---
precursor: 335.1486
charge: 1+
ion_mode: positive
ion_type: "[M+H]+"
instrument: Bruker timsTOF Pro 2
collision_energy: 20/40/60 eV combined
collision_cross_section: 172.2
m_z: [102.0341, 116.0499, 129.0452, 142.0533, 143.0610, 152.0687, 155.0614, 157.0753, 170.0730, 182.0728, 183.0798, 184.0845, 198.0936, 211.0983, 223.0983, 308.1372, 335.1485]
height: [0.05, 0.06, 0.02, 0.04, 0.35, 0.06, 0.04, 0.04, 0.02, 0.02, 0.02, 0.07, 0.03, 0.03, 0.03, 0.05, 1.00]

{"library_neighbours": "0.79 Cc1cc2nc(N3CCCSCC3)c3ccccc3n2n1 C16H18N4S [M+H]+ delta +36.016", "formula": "C17H17F3N4", "fragments": "152.0687 C6H9F3N+", "smiles": "Cc1cc2nc(N3CCCC(C(F)(F)F)C3)c3ccccc3n2n1"}
